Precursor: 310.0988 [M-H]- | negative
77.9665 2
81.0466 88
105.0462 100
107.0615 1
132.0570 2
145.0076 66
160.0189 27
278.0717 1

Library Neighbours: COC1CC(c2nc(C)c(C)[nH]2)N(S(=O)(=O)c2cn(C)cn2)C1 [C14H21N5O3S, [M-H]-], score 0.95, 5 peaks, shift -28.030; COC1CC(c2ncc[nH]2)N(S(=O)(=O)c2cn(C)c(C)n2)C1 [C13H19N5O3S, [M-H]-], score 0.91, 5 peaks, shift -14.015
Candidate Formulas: C14H18ClF4N (-1.0 ppm), C12H17N5O3S (+2.8 ppm), C18H18NO2P (-4.6 ppm), C13H10FN9 (+5.6 ppm); 40 CHNOPSFCl formulas within 10 ppm
Formula: C12H17N5O3S
Rdbe: 7
Smiles: COC1CC(c2ncc[nH]2)N(S(=O)(=O)c2ccnn2C)C1
Instrument: Bruker timsTOF Pro 2
Collision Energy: 40 eV
Ccs: 163.5
